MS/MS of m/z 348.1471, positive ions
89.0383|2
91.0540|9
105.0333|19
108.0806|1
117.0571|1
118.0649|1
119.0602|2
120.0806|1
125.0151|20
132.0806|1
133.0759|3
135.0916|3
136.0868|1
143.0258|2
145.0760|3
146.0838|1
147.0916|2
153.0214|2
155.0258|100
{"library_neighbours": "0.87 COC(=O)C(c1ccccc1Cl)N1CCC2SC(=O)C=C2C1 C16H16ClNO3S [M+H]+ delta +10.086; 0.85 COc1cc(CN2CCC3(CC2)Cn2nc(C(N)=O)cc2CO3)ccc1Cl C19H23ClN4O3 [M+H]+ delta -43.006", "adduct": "[M+H]+", "formula": "C18H22ClN3O2", "fragments": "155.0258 C8H8ClO+, 133.0759 C8H9N2+, 125.0151 C7H6Cl+, 105.0333 C7H5O+, 91.0540 C7H7+", "smiles": "COc1cccc(Cn2cnc3c2CCNC32CCOCC2)c1Cl", "instrument": "Orbitrap ID-X", "collision_energy": "60% (normalized)"}
